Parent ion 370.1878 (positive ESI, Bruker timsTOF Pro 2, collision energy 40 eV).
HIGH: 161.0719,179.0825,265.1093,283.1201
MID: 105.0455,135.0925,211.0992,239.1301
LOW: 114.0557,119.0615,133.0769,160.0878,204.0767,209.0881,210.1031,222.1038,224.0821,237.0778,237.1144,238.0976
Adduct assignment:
[M+H]+
Monoisotopic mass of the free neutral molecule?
369.1801
What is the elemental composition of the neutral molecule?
C19H23N5O3
Which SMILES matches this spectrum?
O=C(NCC1CCn2ncc(C(=O)N3CCOCC3)c2C1)c1ccccn1
Which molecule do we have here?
N-{[3-(morpholine-4-carbonyl)-4H,5H,6H,7H-pyrazolo[1,5-a]pyridin-5-yl]methyl}pyridine-2-carboxamide
